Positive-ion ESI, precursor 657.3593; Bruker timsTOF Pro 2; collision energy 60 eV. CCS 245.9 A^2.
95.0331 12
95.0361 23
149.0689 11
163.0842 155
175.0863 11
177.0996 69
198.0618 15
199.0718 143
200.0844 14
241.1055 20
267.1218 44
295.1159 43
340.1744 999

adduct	[2M+Na]+
neutral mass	317.1852
formula	C16H23N5O2
groups	amide, tertiary amine, pyrrolidine, pyrazole
smiles	Cc1c(-c2cc(CN3CCCC3C(=O)N(C)C)on2)cnn1C
